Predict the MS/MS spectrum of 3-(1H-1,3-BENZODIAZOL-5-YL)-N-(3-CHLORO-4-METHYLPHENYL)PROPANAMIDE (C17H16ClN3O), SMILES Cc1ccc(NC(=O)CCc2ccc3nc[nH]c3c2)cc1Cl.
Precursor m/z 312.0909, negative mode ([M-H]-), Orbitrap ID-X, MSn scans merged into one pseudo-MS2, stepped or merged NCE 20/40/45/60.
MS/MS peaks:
312.0889[999] "C17H15ClN3O-"
254.0598[28]
171.0554[133] "C10H7N2O-"
146.0603[37] "C9H8NO-"
145.0763[58] "C9H9N2-"
143.0608[121] "C9H7N2-"
140.0262[722]
130.0529[179] "C8H6N2-"
117.0449[32] "C7H5N2-"
41.0028[32] "C2HO-"
